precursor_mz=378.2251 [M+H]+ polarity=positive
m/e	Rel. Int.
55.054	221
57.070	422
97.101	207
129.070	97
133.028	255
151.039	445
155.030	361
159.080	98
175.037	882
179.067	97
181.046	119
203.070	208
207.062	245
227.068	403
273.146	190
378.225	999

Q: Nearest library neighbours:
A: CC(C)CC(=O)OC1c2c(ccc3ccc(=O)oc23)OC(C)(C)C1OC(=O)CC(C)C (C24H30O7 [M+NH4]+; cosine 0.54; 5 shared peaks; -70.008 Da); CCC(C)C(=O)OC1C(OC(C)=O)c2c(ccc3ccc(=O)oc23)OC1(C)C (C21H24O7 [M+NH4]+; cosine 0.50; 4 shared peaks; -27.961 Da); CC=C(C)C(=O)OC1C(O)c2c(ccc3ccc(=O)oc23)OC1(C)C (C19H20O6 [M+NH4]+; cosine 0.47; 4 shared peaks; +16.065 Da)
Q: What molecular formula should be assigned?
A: C19H30F3NO3
Q: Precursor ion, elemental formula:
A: C19H31F3NO3+
Q: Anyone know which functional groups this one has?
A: alcohol; primary amine; benzene ring; trifluoromethyl
Q: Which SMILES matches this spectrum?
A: CCCCCCCOc1ccc(CCC(N)(CO)CO)cc1C(F)(F)F
Q: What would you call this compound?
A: Amiselimod
Q: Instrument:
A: Orbitrap ID-X
Q: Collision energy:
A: stepped or merged NCE 20/30/60
